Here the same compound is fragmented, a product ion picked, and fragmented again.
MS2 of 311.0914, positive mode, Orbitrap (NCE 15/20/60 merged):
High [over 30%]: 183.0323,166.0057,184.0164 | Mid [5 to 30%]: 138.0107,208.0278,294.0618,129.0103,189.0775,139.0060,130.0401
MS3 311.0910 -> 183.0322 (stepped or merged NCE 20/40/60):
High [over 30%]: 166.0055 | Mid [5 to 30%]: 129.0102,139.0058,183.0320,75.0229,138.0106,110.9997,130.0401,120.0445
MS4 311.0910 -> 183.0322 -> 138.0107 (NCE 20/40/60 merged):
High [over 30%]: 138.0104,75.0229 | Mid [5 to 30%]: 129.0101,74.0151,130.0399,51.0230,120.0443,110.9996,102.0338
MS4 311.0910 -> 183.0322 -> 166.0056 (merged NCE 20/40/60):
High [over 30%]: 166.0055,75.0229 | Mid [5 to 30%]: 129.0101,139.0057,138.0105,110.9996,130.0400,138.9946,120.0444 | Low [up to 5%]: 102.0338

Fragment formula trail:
C13H16ClN4O3+ -(C5H8N2O2)-> C8H8ClN2O+ -(CH3NO)-> C7H5ClN+
C13H16ClN4O3+ -(C5H8N2O2)-> C8H8ClN2O+ -(H3N)-> C8H5ClNO+
ADDUCT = [M+H]+
FORMULA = C13H15ClN4O3
SMILES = COCCc1nc(CNc2ccc(Cl)cc2C(N)=O)no1
